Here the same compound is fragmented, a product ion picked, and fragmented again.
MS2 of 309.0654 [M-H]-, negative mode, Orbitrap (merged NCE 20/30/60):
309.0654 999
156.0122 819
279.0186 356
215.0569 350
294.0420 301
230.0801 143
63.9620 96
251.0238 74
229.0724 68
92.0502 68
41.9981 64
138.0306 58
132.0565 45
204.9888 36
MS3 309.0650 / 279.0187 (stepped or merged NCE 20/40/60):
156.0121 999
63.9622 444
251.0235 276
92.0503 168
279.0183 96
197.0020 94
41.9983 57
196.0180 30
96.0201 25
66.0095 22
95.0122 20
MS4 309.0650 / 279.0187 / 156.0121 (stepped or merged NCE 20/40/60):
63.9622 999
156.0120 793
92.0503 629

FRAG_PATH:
C12H13N4O4S-, minus C2H6 gives C10H7N4O4S-, minus C4HN3O2 gives C6H6NO2S-
- Chemical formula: C12H14N4O4S
- Compound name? Sulfadoxine
- Top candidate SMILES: COc1ncnc(NS(=O)(=O)c2ccc(N)cc2)c1OC
